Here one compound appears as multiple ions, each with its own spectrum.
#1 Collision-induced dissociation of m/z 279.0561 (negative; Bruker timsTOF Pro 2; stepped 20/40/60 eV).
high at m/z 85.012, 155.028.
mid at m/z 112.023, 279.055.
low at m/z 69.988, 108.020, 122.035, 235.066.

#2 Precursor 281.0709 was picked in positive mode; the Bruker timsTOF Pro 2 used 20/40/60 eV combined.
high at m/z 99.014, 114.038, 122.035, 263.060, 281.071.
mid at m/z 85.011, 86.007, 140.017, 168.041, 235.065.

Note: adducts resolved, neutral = 280.0634 from 279.0561 as [M-H]-, 280.0636 from 281.0709 as [M+H]+.
Formula: C11H12N4O3S. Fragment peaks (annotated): from the [M-H]- precursor, 235.066 C10H11N4OS-; 155.028 C6H7N2OS-; 112.023 C5H6NS-. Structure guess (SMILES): CCc1ncsc1C(=O)Nc1ccn(CC(=O)O)n1.
